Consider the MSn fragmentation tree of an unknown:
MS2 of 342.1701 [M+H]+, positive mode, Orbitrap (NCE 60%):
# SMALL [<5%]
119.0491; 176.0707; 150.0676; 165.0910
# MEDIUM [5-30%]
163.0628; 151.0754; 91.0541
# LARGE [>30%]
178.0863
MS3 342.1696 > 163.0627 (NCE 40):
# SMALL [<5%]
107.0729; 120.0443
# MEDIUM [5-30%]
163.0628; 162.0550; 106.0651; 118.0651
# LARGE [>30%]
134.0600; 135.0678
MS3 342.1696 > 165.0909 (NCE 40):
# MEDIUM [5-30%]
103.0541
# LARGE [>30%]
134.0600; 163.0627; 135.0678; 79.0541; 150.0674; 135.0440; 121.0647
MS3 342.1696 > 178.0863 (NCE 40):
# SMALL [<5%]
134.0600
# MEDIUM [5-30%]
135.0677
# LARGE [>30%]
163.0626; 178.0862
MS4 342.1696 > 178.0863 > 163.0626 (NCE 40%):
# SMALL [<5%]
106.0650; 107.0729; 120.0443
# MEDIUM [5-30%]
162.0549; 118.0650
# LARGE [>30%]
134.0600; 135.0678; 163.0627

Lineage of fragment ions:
C20H24NO4+ -(C11H15O2)-> C9H9NO2+
C20H24NO4+ -(C10H11NO2)-> C10H13O2+
C20H24NO4+ -(C10H12O2)-> C10H12NO2+ -(CH3)-> C9H9NO2+
formula: C20H23NO4
class: Protoberberine alkaloids and derivatives
smiles: c1c(O)c(OC)cc2c1CCN1Cc3c(ccc(OC)c3OC)CC21
name: (+)-Corypalmine
reported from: Annona leptopetala, Guatteria friesiana, Corydalis turtschaninovii and others
